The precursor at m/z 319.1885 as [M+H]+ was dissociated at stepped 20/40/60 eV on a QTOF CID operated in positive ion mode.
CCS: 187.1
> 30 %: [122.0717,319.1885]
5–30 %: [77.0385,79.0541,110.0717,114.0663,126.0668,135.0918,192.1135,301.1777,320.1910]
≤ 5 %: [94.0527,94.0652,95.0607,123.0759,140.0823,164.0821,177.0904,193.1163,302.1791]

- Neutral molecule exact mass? 318.1804
- Proposed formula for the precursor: C15H23N6O2+
- What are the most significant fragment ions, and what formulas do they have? 301.1777 C15H21N6O+; 192.1135 C10H14N3O+; 122.0717 C6H8N3+
- Can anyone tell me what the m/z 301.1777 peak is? C15H21N6O+
- What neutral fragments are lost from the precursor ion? H2O (water) to 301.1777
- Molecular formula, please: C15H22N6O2
- Calculate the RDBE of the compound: 8
- Moieties: alcohol; aniline nitrogen; pyrimidine
- Structure, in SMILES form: Cc1cc(NCC2CC(c3nn(C)c(=O)n3C)CC2O)ncn1
